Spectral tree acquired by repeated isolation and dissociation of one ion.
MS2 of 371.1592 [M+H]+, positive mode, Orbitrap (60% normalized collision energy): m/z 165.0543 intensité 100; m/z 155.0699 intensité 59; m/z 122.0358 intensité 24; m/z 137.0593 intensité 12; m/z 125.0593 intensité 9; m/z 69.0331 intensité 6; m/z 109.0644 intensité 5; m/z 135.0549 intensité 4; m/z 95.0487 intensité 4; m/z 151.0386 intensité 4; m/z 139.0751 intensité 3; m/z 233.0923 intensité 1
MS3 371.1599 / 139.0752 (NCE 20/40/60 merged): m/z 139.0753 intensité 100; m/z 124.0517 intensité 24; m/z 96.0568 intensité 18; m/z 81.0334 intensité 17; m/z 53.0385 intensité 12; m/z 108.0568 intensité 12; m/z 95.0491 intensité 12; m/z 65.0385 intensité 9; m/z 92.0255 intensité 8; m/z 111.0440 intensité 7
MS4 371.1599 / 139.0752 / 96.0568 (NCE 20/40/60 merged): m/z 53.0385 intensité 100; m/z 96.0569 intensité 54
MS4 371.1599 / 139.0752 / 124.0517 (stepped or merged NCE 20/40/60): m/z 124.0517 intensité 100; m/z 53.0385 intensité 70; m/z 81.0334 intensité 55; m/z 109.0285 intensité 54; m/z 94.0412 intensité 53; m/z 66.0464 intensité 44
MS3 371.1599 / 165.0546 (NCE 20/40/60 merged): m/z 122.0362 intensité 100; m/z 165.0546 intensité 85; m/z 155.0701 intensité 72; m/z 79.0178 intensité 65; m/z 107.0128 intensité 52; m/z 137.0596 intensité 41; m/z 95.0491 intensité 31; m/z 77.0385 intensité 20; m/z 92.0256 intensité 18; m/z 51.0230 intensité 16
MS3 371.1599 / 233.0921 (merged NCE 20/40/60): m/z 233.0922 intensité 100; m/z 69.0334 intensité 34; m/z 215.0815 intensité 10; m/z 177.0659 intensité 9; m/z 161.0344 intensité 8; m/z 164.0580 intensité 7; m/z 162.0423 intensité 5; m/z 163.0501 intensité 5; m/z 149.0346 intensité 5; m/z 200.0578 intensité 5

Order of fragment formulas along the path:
C20H23N2O5+, minus C12H12N2O3 gives C8H11O2+, minus C2H3O gives C6H8O+
C20H23N2O5+, minus C12H12N2O3 gives C8H11O2+, minus CH3 gives C7H8O2+
C20H23N2O5+, minus C11H14N2O2 gives C9H9O3+
C20H23N2O5+, minus C8H10O2 gives C12H13N2O3+
FORMULA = C20H22N2O5
SMILES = COc1cc(OC)cc(C(=O)Nc2ccc(N3CCCC3=O)c(OC)c2)c1
